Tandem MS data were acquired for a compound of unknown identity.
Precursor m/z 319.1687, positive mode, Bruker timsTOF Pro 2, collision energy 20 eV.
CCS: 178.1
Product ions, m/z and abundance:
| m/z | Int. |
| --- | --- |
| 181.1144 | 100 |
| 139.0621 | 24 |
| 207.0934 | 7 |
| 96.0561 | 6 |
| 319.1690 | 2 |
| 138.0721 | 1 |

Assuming [M+H]+, subtracting the adduct gives 319.1687 - 1.0073 = 318.1614 Da for the neutral.
Elemental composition C15H19FN6O (+3.1 ppm, RDBE 9), picked from 33 formulas within 10 ppm.
Assigned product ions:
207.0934 C11H12FN2O+, loss of C4H8N4
181.1144 C10H14FN2+, loss of C5H6N4O
139.0621 C5H7N4O+, loss of C10H13FN2
96.0561 C4H6N3+, loss of C11H14FN3O
The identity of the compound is Cn1cnc(CNC(=O)N2CCN(c3ccccc3F)CC2)n1, formula C15H19FN6O.
Closely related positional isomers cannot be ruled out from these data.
